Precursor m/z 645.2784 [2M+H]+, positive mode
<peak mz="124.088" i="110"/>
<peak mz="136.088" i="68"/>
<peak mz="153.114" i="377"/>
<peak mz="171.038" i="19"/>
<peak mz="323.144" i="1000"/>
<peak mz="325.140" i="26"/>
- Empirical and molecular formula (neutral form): C16H20ClFN4
- Output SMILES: CC(C)(NCc1nnc2n1CCCC2)c1cccc(Cl)c1F
- Instrument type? Bruker timsTOF Pro 2
- Collision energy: 20/40/60 eV combined
- CCS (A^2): 240.7
